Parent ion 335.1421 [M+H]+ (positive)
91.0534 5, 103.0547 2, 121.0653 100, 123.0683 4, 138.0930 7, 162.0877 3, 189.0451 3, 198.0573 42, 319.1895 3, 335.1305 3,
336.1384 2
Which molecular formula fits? C17H22N2O3S. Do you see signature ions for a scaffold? 91.0534 = benzyl/tropylium. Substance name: 3-(1-{[(3-methoxyphenyl)methyl]amino}ethyl)-N-methylbenzene-1-sulfonamide. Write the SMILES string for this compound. CNS(=O)(=O)c1cccc(C(C)NCc2cccc(OC)c2)c1. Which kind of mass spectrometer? Bruker timsTOF Pro 2. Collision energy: 20 eV. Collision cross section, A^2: 183.7.
